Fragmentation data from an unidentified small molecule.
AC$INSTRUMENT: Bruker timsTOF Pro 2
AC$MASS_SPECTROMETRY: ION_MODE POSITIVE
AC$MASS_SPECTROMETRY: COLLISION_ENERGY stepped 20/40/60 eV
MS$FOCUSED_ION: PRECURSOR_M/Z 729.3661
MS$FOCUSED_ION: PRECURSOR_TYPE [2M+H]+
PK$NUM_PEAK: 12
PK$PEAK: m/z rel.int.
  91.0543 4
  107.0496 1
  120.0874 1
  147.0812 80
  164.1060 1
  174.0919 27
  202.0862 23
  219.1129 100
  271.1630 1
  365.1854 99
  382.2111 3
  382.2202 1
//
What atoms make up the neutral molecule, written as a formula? C22H24N2O3
SMILES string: O=C(Cc1ccc(NC(=O)C2CC2)cc1)NC1CCCOc2ccccc21
